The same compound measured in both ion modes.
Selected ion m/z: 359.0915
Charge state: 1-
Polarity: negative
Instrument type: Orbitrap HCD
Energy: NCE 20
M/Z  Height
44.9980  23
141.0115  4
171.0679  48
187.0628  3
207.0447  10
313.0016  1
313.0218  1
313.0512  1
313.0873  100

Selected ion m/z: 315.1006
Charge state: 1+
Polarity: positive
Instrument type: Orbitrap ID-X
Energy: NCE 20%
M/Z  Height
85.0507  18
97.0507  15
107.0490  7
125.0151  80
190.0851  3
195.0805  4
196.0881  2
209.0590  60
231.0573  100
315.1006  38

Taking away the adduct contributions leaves 314.0933 from 359.0915 as [M+HCOO]-, 314.0933 from 315.1006 as [M+H]+.
{"formula": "C16H15ClN4O", "fragments": "from the [M+H]+ precursor, 231.0573 C14H12ClO+, 125.0151 C7H6Cl+, 107.0490 C7H7O+, 97.0507 C3H5N4+, 85.0507 C2H5N4+", "smiles": "c1ccc(COc2ccccc2CNc2ncn[nH]2)cc1Cl"}
